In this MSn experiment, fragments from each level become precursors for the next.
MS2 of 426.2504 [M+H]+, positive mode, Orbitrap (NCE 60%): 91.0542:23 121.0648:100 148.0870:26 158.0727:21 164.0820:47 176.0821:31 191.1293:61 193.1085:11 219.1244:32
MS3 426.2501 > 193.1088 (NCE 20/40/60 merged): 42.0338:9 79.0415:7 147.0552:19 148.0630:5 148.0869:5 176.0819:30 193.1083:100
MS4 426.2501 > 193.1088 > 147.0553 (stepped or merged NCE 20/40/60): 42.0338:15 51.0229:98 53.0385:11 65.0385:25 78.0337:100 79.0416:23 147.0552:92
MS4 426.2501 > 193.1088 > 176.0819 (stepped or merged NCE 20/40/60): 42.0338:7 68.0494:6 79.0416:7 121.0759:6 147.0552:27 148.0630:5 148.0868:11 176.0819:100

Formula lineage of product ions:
C23H32N5O3+ -(C14H19NO2)-> C9H13N4O+ -(CH6N2)-> C8H7N2O+
C23H32N5O3+ -(C14H19NO2)-> C9H13N4O+ -(H3N)-> C9H10N3O+
1. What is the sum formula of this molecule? C23H31N5O3
2. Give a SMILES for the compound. COc1ccccc1CC(C)CC(=O)N1CCN(c2nnc(C)c(C)c2C(N)=O)CC1
